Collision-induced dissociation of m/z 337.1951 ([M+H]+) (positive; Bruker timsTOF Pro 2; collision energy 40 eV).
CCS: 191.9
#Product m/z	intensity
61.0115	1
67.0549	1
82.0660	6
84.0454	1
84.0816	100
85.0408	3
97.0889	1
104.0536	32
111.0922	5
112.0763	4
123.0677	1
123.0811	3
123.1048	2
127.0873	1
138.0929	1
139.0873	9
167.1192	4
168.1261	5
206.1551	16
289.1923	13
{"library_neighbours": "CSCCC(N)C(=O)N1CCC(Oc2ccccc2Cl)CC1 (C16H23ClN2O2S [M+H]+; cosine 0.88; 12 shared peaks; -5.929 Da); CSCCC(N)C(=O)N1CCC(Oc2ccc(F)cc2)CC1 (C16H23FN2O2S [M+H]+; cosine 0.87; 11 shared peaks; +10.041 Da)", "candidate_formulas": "C18H28N2O2S (+2.0 ppm), C10H24N8O5 (+2.6 ppm), C23H28S (-10.0 ppm); 33 CHNOPSFCl formulas within 10 ppm", "formula": "C18H28N2O2S", "smiles": "CSCCC(N)C(=O)N1CCC(Oc2cc(C)ccc2C)CC1", "name": "2-amino-1-[4-(2,5-dimethylphenoxy)piperidin-1-yl]-4-(methylsulfanyl)butan-1-one"}
